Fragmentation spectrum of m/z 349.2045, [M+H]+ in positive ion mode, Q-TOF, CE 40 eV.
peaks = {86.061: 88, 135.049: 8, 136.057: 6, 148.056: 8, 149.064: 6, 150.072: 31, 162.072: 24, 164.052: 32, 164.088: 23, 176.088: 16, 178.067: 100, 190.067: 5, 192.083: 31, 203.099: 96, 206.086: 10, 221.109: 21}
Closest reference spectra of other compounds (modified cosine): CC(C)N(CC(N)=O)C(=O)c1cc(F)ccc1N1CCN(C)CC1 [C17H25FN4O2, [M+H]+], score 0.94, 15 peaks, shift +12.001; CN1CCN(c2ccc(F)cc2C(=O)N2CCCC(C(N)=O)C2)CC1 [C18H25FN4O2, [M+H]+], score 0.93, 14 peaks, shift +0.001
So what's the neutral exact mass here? 348.1962
What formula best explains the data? C18H25FN4O2
Calculated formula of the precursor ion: C18H26FN4O2+
What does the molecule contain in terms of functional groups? amide; lactam; tertiary amine; aniline nitrogen; benzene ring; piperazine; aryl fluoride
Write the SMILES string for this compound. CCN1CCC(NC(=O)c2cc(F)ccc2N2CCN(C)CC2)C1=O
